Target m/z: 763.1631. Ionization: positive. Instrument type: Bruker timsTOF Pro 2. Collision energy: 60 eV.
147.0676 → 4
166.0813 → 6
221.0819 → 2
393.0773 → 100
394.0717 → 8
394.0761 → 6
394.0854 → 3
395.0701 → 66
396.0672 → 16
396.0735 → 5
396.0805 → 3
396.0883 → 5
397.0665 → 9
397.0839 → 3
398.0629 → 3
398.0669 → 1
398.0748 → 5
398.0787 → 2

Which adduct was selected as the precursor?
[2M+Na]+
Neutral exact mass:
370.0851
MolecularFormula:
C17H20Cl2N2O3
Which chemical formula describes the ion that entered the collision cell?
C34H40Cl4N4NaO6+
Tentative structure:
CC(NC(=O)C1CC(=O)N(c2cc(Cl)cc(Cl)c2)C1)C1CCCO1
